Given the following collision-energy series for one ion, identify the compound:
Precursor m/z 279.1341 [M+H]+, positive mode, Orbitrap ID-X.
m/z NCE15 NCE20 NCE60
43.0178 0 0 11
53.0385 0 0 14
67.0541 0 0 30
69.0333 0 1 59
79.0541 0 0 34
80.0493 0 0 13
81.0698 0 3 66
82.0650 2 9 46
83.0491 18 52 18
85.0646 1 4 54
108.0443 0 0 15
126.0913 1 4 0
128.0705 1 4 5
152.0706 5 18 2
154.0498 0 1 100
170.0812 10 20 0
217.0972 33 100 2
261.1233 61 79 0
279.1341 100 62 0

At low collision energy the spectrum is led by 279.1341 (C14H19N2O4+); at high energy, 154.0498 (C7H8NO3+) takes over.
FORMULA	C14H18N2O4
SMILES	O=C(O)CC1CCN(C(=O)c2cc(C3CC3)on2)CC1
